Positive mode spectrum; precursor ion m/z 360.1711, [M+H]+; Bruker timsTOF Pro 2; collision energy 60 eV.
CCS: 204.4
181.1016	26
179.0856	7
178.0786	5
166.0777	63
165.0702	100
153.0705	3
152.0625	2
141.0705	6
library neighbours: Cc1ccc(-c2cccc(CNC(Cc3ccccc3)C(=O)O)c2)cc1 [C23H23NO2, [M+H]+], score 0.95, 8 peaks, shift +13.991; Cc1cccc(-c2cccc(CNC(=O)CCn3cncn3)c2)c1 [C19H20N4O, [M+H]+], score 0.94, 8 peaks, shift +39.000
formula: C22H21N3O2
precursor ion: C22H22N3O2+
fragments: 181.1016 C14H13+, 166.0777 C13H10+, 165.0702 C13H9+
name: 2-cyclopropyl-N-({3'-methyl-[1,1'-biphenyl]-3-yl}methyl)-6-oxo-1,6-dihydropyrimidine-4-carboxamide
smiles: c1(-c2cccc(CNC(=O)c3cc(=O)[nH]c(C4CC4)n3)c2)cccc(C)c1
